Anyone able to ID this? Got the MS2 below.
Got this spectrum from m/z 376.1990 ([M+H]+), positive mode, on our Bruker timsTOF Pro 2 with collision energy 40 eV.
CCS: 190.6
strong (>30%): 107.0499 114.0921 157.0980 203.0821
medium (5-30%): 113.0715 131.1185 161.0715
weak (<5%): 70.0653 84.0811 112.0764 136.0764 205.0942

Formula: C18H25N5O4
Smiles: COc1ccccc1C(NC(=O)NCCN1CCOCC1)c1noc(C)n1
